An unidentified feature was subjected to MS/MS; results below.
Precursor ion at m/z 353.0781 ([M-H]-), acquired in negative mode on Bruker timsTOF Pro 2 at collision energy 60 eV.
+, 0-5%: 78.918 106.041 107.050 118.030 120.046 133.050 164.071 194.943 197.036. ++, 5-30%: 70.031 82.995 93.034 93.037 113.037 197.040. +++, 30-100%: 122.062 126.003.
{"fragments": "120.046 C7H6NO-; 118.030 C7H4NO-; 107.050 C7H7O-; 93.034 C6H5O-; 70.031 C3H4NO-", "formula": "C16H16F2N2O3S", "rdbe": "9", "smiles": "O=C(CCNC(=O)c1ccsc1)NCc1ccccc1OC(F)F"}
